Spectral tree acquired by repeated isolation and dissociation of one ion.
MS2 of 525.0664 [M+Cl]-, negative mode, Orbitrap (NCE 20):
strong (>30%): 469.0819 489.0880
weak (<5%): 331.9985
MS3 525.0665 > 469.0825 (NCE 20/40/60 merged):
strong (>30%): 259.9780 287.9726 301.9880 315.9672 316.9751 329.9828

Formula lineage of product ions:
C23H21Cl3FN4O3- -(ClFH2)-> C23H19Cl2N4O3-
formula	C23H21Cl2FN4O3
name	Poziotinib
smiles	C=CC(=O)N1CCC(Oc2cc3c(Nc4ccc(Cl)c(Cl)c4F)ncnc3cc2OC)CC1
